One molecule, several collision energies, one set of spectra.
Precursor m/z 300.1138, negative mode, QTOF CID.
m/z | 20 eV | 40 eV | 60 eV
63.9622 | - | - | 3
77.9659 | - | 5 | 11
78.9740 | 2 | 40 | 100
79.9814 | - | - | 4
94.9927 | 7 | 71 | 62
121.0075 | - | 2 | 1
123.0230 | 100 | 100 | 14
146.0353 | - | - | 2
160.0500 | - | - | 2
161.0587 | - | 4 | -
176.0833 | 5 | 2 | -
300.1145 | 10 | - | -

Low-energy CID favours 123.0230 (C2H7N2O2S-), whereas high-energy CID favours 78.9740 (HNO2S-).
{"adduct": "[M-H]-", "fragments": "123.0230 C2H7N2O2S-, 94.9927 H3N2O2S-, 78.9740 HNO2S-, 77.9659 NO2S-", "formula": "C11H19N5O3S", "smiles": "C1(=O)CC(NS(=O)(=O)NCC)C(c2ccnn2C)N1C"}
